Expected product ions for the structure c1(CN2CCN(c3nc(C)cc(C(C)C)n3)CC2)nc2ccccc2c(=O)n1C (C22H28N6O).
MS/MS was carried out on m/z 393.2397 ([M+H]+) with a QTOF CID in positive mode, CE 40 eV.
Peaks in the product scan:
[178.135, 999] "C10H16N3+"
[233.177, 993] "C13H21N4+"
[204.150, 787] "C12H18N3+"
[152.119, 327] "C8H14N3+"
[82.065, 84] "C5H8N+"
[202.135, 69] "C12H16N3+"
[190.135, 44] "C11H16N3+"
[176.119, 38] "C10H14N3+"
[164.118, 36] "C9H14N3+"
[163.111, 27]
[218.154, 22]
